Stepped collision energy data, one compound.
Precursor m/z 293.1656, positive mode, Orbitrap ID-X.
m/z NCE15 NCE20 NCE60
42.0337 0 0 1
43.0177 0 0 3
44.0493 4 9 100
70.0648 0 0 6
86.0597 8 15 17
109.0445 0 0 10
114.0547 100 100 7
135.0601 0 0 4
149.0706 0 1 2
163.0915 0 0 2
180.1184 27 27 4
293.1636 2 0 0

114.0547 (C5H8NO2+) rules the low-energy spectrum, and 44.0493 (C2H6N+) rules the high-energy one.
Question: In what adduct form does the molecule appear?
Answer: [M+H]+
Question: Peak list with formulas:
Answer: 180.1184 C11H15FN+; 114.0547 C5H8NO2+; 86.0597 C4H8NO+; 44.0493 C2H6N+
Question: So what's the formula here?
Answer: C16H21FN2O2
Question: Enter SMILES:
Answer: CC(=O)N(C)CC(=O)N1CCCC1Cc1cccc(F)c1
